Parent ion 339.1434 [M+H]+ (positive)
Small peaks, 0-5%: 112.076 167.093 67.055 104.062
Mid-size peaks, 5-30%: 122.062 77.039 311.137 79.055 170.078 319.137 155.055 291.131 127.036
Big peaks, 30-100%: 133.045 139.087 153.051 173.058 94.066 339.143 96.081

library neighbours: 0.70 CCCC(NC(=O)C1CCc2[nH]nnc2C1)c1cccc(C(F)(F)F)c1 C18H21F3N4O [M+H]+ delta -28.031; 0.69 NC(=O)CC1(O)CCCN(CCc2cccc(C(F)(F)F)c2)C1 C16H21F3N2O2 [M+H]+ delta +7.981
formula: C16H17F3N4O
groups: amide, benzene ring, trifluoromethyl
smiles: CC(NC(=O)C1CCc2[nH]nnc2C1)c1ccc(C(F)(F)F)cc1
instrument: Bruker timsTOF Pro 2
collision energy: stepped 20/40/60 eV
ccs: 176.3
